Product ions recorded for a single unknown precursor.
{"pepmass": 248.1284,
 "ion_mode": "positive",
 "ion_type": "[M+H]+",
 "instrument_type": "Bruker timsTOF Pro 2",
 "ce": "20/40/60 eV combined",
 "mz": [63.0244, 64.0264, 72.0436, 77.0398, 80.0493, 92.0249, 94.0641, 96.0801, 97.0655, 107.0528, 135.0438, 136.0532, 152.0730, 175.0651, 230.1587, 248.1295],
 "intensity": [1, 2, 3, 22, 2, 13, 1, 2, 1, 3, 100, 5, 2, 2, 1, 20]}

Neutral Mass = 247.1208
Fragments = 92.0249 C6H4O+; 77.0398 C6H5+
Diagnostic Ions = 77.0398 = phenyl
Formula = C14H17NO3
Smiles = Cc1ccccc1CCC(=O)NC1(C(=O)O)CC1
